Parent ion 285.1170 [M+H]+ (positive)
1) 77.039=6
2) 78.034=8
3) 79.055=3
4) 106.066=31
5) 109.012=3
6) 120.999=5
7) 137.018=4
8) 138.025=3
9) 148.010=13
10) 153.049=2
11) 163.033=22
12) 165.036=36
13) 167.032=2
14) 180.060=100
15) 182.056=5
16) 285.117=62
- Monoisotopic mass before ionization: 284.1096
- Formula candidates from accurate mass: C15H16N4S (+0.5 ppm), C11H21FO5S (+1.2 ppm), C12H17FN4OS (-3.5 ppm); 30 CHNOPSFCl formulas within 10 ppm
- Best-fit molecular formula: C15H16N4S
- What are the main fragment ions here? 180.060 C8H10N3S+; 165.036 C7H7N3S+; 106.066 C7H8N+
- Key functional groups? pyridine; thiophene; pyrimidine
- Canonical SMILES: CCc1cc2c(NC(C)c3cccnc3)ncnc2s1
- Instrument: Bruker timsTOF Pro 2
- Collision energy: stepped 20/40/60 eV
- CCS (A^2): 170.9
